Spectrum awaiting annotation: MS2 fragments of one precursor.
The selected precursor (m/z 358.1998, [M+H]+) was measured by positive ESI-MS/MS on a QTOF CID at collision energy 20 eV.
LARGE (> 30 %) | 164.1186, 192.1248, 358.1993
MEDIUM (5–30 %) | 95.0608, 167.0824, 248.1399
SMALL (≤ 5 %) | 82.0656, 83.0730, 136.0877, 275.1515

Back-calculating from [M+H]+, 358.1998 - 1.0073 yields a neutral mass of 357.1925 Da.
43 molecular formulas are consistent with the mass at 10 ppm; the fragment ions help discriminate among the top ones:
C14H24FN7O3 +0.2 ppm, 100%
C15H28N5O3P -1.3 ppm, 100%
C14H32NO7P +2.5 ppm, 99%
C17H23N7O2 +3.4 ppm, 100%
C14H27N7O2S -6.1 ppm, 99%
Fragment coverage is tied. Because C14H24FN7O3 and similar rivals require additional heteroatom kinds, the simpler C17H23N7O2 is chosen (+3.4 ppm; RDBE 10).
Annotated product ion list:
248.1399 C13H18N3O2+, loss of C4H6N4
192.1248 C9H14N5+, loss of C8H10N2O2
167.0824 C8H11N2O2+, loss of C9H13N5
164.1186 C9H14N3+, loss of C8H10N4O2
95.0608 C5H7N2+, loss of C12H17N5O2
These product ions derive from CC(=O)NCc1cc(OC2CCN(Cc3nnnn3C3CC3)C2)ccn1, molecular formula C17H23N7O2.
